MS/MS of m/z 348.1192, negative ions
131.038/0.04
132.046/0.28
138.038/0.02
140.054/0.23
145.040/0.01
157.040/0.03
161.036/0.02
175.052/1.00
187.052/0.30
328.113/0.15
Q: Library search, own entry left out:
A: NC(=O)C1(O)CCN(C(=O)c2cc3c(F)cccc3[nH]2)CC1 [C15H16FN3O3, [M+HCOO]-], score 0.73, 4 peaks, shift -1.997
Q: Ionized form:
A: [M-H]-
Q: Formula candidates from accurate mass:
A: C17H20FN3O2S (+1.3 ppm), C22H17F2NO (-3.9 ppm), C15H24ClNO6 (-7.8 ppm); 76 CHNOPSFCl formulas within 10 ppm
Q: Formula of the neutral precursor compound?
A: C17H20FN3O2S
Q: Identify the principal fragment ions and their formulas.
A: 328.113 C17H18N3O2S-; 187.052 C10H7N2O2-; 175.052 C9H7N2O2-; 157.040 C9H5N2O-; 140.054 C7H10NS-
Q: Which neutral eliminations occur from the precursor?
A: FH (hydrogen fluoride) to 328.113
Q: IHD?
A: 9
Q: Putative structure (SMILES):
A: CCc1nc(CCNC(=O)c2ccc(F)c(NC(C)=O)c2)sc1C
Q: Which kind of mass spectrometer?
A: Bruker timsTOF Pro 2
Q: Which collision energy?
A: 40 eV
Q: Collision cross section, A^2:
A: 181.4
